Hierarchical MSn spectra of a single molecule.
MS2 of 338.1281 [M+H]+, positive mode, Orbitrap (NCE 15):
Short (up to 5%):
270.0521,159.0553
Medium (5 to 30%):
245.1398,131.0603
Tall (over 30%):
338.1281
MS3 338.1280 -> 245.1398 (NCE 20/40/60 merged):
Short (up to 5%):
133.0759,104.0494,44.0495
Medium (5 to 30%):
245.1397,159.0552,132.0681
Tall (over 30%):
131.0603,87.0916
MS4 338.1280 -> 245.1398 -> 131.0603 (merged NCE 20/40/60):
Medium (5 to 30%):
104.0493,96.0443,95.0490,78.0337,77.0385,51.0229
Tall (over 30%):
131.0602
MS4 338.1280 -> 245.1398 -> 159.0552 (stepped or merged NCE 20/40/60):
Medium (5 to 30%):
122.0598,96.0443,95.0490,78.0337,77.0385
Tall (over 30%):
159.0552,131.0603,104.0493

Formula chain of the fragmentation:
C14H20N5O3S+ -(CH3NO2S)-> C13H17N4O+ -(C5H10N2O)-> C8H7N2+
C14H20N5O3S+ -(CH3NO2S)-> C13H17N4O+ -(C4H10N2)-> C9H7N2O+
FORMULA	C14H19N5O3S
SMILES	CNS(=O)(=O)N1CCN(C(=O)Cc2c[nH]c3ncccc23)CC1
